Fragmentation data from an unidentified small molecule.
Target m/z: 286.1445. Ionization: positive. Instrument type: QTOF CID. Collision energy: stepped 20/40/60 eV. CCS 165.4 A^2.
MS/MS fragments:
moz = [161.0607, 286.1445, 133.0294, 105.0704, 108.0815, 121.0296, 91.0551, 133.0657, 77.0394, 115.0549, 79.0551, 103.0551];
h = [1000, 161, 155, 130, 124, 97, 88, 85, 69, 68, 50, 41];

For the [M+H]+ case the neutral comes to 286.1445 - 1.0073 = 285.1372 Da.
Within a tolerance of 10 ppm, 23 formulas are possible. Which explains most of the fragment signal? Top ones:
C10H19N7OS +0.2 ppm, 100%
C17H19NO3 +2.6 ppm, 100%
C12H20ClN5O +5.6 ppm, 96%
C11H20N5O2P +6.2 ppm, 100%
C10H16FN7O2 +8.0 ppm, 100%
Rather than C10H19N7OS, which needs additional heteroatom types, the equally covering C17H19NO3 is selected (+2.6 ppm, RDBE 9).
Product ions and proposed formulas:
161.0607 C10H9O2+, loss of C7H11NO
133.0657 C9H9O+, loss of C8H11NO2
133.0294 C8H5O2+, loss of C9H15NO
121.0296 C7H5O2+, loss of C10H15NO
108.0815 C7H10N+, loss of C10H10O3
105.0704 C8H9+, loss of C9H11NO3
91.0551 C7H7+, loss of C10H13NO3
Candidate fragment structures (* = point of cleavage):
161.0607 *C(=O)c1ccccc1OCC=C
133.0657 *c1ccccc1OCC=C
133.0294 *COc1ccccc1C(*)=O
121.0296 *Oc1ccccc1C(*)=O
Taken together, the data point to C1CN(C(=O)c2ccccc2OCC=C)CCC1(O)C#C (C17H19NO3).
